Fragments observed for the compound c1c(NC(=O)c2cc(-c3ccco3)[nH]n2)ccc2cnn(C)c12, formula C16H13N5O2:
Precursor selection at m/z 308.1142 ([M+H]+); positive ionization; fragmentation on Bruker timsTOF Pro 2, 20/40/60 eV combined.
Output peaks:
Large [30-100%]	161.0350 / 308.1144
Medium [5-30%]	77.0385 / 105.0338 / 106.0292 / 133.0641 / 148.0871 / 174.0667
Collision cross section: 176.7
